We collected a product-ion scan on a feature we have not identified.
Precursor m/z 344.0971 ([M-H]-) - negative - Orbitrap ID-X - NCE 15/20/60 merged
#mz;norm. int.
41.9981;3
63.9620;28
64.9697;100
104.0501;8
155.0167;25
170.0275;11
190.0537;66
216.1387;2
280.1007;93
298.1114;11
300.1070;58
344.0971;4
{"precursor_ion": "C15H19FNO5S-", "fragments": "300.1070 C14H19FNO3S-; 280.1007 C14H18NO3S-; 190.0537 C7H12NO3S-; 170.0275 C7H8NO2S-; 155.0167 C7H7O2S-; 64.9697 HO2S-; 63.9620 O2S-", "neutral_losses": "CO2 (carbon dioxide) to 300.1070", "formula": "C15H20FNO5S", "groups": "carboxylic acid; sulfonamide; benzene ring; aryl fluoride", "smiles": "Cc1cc(C(=O)O)c(F)c(S(=O)(=O)NCC2CCOCC2C)c1"}
